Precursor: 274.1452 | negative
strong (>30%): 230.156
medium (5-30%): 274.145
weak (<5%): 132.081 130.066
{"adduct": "[M-H]-", "formula": "C16H21NO3", "fragments": "230.156 C15H20NO-", "smiles": "CC(C)(C)CC(=O)N1CCCc2c(C(=O)O)cccc21", "instrument": "Bruker timsTOF Pro 2", "collision_energy": "stepped 20/40/60 eV", "ccs": "173.0"}
